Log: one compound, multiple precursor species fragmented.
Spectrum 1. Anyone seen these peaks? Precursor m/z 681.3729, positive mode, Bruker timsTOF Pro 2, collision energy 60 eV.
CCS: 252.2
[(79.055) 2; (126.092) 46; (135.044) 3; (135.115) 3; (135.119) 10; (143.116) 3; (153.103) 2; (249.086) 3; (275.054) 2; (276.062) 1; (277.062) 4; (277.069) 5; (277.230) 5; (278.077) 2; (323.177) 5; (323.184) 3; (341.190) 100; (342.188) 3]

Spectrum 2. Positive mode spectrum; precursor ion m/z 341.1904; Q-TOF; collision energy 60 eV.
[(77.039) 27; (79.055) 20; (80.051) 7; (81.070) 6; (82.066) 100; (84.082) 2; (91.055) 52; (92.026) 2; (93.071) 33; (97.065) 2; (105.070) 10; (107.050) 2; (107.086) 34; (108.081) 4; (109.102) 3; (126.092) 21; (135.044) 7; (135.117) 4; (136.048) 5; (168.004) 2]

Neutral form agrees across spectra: 340.1828 from 681.3729 as [2M+H]+; 340.1831 from 341.1904 as [M+H]+.
{"formula": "C17H28N2O3S", "fragments": "from the [M+H]+ precursor, 107.086 C8H11+, 93.071 C7H9+, 91.055 C7H7+, 82.066 C5H8N+, 77.039 C6H5+", "smiles": "CC1(C)C2CCC13CS(=O)(=O)N(CC1CCNC(=O)CC1)C3C2"}
